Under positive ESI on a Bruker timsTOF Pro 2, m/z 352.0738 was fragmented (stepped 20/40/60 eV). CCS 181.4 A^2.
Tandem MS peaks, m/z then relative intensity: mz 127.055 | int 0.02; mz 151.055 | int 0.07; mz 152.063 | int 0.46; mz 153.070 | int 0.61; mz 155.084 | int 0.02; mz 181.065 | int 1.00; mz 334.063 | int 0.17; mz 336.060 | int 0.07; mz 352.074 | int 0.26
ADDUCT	[M+H]+
FORMULA	C20H14ClNO3
SMILES	c1cccc(C(=O)Nc2ccc(Cl)c(C(=O)O)c2)c1-c1ccccc1
